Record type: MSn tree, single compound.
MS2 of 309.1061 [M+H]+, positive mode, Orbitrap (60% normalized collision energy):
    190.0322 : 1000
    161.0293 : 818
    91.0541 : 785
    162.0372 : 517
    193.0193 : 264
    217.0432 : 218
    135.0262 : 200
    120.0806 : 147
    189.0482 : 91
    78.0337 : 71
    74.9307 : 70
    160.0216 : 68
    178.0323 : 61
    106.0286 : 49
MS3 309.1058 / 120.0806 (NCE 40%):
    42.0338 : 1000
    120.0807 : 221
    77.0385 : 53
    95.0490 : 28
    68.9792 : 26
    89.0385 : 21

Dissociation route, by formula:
C18H17N2OS+, minus C10H7NOS gives C8H10N+
Formula: C18H16N2OS
Smiles: C(=O)(c1ccc(-c2cccs2)nc1)N(C)Cc1ccccc1
Name: N-BENZYL-N-METHYL-6-(THIOPHEN-2-YL)PYRIDINE-3-CARBOXAMIDE
